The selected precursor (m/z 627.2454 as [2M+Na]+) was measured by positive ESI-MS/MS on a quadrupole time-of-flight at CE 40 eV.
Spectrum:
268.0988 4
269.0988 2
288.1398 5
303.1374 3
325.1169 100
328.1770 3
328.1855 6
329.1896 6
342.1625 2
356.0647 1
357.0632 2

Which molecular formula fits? C16H18N2O4. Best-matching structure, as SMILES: O=C(O)CNC(=O)Cc1ccc(NC(=O)C2CC=CC2)cc1.
